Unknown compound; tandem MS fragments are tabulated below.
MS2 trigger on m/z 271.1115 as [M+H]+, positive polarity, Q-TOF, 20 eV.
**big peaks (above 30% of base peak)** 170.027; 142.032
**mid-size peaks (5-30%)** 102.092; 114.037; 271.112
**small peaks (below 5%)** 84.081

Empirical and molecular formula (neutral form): C12H18N2O3S
Predicted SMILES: O=C(Cn1c(C)c(C)sc1=O)N1CCCC(O)C1
